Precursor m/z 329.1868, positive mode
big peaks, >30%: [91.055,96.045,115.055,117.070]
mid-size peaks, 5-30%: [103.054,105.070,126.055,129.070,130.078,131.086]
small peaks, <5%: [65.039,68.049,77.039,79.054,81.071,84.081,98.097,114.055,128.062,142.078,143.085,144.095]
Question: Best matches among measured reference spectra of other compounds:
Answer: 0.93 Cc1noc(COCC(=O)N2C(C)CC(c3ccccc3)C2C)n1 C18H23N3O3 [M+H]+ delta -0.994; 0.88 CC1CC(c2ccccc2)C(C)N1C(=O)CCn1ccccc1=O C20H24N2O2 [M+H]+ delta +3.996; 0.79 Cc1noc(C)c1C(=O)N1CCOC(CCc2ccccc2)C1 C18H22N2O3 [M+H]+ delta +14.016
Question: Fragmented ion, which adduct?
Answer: [M+H]+
Question: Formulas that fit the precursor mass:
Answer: C19H24N2O3 (+2.5 ppm), C16H28ClF3O (+4.4 ppm), C19H27ClF2 (+7.9 ppm); 39 CHNOPSFCl formulas within 10 ppm
Question: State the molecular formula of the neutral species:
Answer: C19H24N2O3
Question: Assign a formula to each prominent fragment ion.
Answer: 117.070 C9H9+; 96.045 C5H6NO+; 91.055 C7H7+
Question: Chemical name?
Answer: 1-(4,4-dimethyl-2-phenylpyrrolidin-1-yl)-2-[(5-methyl-1,2-oxazol-3-yl)methoxy]ethan-1-one
Question: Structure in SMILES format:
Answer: Cc1cc(COCC(=O)N2CC(C)(C)CC2c2ccccc2)no1
Question: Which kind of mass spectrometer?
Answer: Bruker timsTOF Pro 2
Question: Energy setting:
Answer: 60 eV
Question: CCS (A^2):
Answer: 179.9
